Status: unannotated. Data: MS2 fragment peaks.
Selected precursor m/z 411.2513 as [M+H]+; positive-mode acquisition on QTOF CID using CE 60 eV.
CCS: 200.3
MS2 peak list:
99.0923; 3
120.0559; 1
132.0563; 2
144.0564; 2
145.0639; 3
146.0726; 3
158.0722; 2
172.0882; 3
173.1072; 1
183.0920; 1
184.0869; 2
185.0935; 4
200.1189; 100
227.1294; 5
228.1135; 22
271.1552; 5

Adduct [M+H]+ -> M = 411.2513 - 1.0073 = 410.2440 Da
Taking C22H30N6O2 from the 60 candidates at 10 ppm (+2.4 ppm error, RDBE 11).
MS2 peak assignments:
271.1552 C15H19N4O+, loss of C7H12N2O
228.1135 C13H14N3O+, loss of C9H17N3O
227.1294 C13H15N4+, loss of C9H16N2O2
200.1189 C12H14N3+, loss of C10H17N3O2
172.0882 C10H10N3+, loss of C12H21N3O2
Best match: Cc1cc(C(=O)N2CCN(CC(=O)NC3CC3)CC2)c2nc3n(c2n1)CCCCC3 [C22H30N6O2]
